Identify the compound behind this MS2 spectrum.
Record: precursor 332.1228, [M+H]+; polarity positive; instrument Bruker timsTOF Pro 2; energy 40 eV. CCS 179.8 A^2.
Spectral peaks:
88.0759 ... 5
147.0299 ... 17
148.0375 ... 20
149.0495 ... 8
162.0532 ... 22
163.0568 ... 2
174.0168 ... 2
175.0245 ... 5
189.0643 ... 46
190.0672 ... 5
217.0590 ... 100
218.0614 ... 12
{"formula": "C14H16F3N3O3", "smiles": "CC(NC(=O)c1ccncc1C(F)(F)F)C(=O)N1CCOCC1"}
